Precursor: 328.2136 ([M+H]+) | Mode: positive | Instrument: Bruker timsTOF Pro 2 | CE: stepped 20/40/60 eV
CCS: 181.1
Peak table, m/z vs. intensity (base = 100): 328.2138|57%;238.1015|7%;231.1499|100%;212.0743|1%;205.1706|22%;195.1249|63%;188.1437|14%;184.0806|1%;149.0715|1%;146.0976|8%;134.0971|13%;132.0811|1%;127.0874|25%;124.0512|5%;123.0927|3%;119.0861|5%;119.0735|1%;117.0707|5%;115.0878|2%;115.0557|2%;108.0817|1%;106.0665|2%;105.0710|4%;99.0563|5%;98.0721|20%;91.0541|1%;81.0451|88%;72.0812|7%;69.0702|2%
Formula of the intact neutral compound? C18H25N5O. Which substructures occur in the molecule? tertiary amine, urea, benzene ring, pyrazole. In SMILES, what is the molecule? CCC(CNC(=O)NCc1cc[nH]n1)N1CCc2ccccc2C1.
